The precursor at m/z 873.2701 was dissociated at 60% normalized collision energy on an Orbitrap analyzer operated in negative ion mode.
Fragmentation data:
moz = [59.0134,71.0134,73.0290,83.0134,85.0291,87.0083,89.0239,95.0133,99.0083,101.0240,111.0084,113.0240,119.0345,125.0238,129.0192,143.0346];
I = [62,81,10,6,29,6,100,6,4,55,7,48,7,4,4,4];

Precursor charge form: [M+HCOO]-. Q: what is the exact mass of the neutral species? 828.2747. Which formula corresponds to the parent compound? C30H52O26. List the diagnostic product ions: 113.0240 = hexuronic-acid or hexose ring fragment, 59.0134 = acetate or sugar cross-ring ion. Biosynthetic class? Carbohydrates / Saccharides / Polysaccharides. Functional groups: alcohol, glycoside. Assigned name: 1F-Fructofuranosylnystose. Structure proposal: C1(O)C(O)C(CO)OC1(COC1(COC2(COC3(CO)OC(CO)C(O)C3O)OC(CO)C(O)C2O)OC(CO)C(O)C1O)OC1OC(CO)C(O)C(O)C1O.
